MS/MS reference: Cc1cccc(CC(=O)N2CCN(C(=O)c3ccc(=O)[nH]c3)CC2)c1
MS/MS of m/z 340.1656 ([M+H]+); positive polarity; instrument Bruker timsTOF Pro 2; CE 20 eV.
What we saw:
dominant (30-100%): m/z 122.024 [C6H4NO2+], 208.108 [C10H14N3O2+], 219.150 [C13H19N2O+]
intermediate (5-30%): m/z 87.092 [C4H11N2+], 105.070 [C8H9+], 340.168 [C19H22N3O3+]
CCS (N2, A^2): 185.2
